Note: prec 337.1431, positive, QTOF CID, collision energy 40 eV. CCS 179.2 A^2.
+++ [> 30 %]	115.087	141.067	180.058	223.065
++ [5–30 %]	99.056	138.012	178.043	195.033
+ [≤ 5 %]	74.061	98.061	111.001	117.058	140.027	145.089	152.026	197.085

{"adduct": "[M+H]+", "neutral_mass": "336.1353", "precursor_ion": "C16H22ClN4O2+", "formula": "C16H21ClN4O2", "groups": "amide, aniline nitrogen, urea, benzene ring, pyrrolidine, aryl chloride", "smiles": "CC(=O)NC1CN(C(=O)NC2CCN(c3ccc(Cl)cc3)C2)C1", "name": "N-[1-(4-chlorophenyl)pyrrolidin-3-yl]-3-acetamidoazetidine-1-carboxamide"}
